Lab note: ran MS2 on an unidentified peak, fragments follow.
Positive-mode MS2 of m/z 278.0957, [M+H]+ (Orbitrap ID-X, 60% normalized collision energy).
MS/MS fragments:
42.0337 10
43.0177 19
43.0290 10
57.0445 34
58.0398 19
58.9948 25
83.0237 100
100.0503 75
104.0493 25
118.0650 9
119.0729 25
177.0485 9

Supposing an [M+H]+ ion, M works out to 278.0957 - 1.0073 = 277.0884 Da.
At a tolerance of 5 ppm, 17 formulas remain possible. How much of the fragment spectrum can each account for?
C13H15N3O2S -0.3 ppm, 100%
C8H16ClN7S +2.8 ppm, 44%
C10H13F2N3O4 +3.6 ppm, 91%
C10H16FN3O3S -4.4 ppm, 97%
C8H15F4N3OS +4.4 ppm, 56%
Coverage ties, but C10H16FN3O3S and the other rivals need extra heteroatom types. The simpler C13H15N3O2S is right (-0.3 ppm; RDBE 8).
Peak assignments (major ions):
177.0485 C9H9N2S+, loss of C4H7NO2
119.0729 C8H9N+, loss of C5H7N2O2S
100.0503 C3H6N3O+, loss of C10H10OS
83.0237 C3H3N2O+, loss of C10H13NOS
58.9948 C2H3S+, loss of C11H13N3O2
57.0445 C2H5N2+, loss of C11H11NO2S
43.0290 CH3N2+, loss of C12H13NO2S
43.0177 C2H3O+, loss of C11H13N3OS
42.0337 C2H4N+, loss of C11H12N2O2S
Annotated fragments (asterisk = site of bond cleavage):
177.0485 *C1=NN(*)C(C)(c2ccccc2)S1
83.0237 *N=C(*)NC(C)=O
This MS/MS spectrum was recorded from CC(=O)NC1=NN(C(C)=O)C(C)(c2ccccc2)S1, which has the formula C13H15N3O2S.
